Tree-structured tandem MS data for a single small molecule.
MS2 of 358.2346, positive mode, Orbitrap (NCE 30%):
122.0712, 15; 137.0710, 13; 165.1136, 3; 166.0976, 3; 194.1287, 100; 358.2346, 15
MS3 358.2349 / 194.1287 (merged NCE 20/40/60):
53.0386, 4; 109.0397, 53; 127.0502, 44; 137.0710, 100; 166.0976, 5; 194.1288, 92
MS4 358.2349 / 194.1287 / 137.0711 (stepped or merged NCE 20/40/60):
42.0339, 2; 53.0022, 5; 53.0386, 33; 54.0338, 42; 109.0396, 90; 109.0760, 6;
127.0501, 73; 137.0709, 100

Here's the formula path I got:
C18H28N7O+, minus C8H12N4 gives C10H16N3O+, minus C3H7N gives C7H9N2O+
Adduct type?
[M+H]+
Empirical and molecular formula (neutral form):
C18H27N7O
Q: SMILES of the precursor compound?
CCn1nc(C)cc1C(=O)NCCCN1CCN(c2ncccn2)CC1
